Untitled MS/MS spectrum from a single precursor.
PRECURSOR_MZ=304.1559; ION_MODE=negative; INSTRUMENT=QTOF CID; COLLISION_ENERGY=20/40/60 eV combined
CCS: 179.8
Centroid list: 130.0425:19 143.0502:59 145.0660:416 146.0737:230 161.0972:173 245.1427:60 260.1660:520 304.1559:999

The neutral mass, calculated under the [M-H]- assumption, is 304.1559 + 1.0073 = 305.1632 Da.
18 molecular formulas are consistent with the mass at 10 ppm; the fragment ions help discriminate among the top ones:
C10H23N7O2S -0.7 ppm, 55%
C17H23NO4 +1.5 ppm, 100%
C10H20FN7O3 +6.6 ppm, 33%
C15H20FN5O -6.6 ppm, 61%
Assigning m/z 260.1660 as C16H22NO2- works for C17H23NO4; the same peak has no subformula in C15H20FN5O.
Preferred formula C17H23NO4 -- +1.5 ppm, RDBE 7, strongest fragment support.
Proposed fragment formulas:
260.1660 C16H22NO2-, loss of carbon dioxide (CO2)
245.1427 C15H19NO2-, loss of C2H3O2
161.0972 C11H13O-, loss of C6H9NO3
146.0737 C10H10O-, loss of C7H12NO3
145.0660 C10H9O-, loss of C7H13NO3
143.0502 C10H7O-, loss of C7H15NO3
Hence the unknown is CCCCN1C(=O)CCC(C(=O)O)C1c1ccc(OC)cc1, corresponding to C17H23NO4.
Stereochemistry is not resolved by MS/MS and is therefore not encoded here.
